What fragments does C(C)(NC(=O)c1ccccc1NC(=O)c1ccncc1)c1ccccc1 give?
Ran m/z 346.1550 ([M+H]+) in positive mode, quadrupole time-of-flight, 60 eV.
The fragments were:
<mz>78.0340 79.0432 90.0344 105.0454 105.0705 106.0293 127.0550 146.0244 152.0502 154.0659 169.0767 179.0616 181.0767 182.0605 197.0718 225.0670</mz>
<RelativeIntensity>8 20 18 8 8 13 7 51 5 8 8 17 7 4 84 100</RelativeIntensity>
Collision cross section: 191.5
